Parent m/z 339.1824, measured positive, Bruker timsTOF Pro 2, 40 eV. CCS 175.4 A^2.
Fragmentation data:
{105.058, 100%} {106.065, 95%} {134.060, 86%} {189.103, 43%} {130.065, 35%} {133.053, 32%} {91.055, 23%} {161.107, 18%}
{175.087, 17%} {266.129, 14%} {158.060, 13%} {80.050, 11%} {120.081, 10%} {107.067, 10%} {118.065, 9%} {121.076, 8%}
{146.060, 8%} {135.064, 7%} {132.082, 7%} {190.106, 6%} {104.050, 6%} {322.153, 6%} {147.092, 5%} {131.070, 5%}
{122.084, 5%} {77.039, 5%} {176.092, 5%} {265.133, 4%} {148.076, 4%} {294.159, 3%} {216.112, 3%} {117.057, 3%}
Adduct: [M+H]+
Formula: C19H22N4O2
Smiles: CN1C(=O)CC(CNCc2ccc(C(N)=O)cc2)C1c1ccncc1
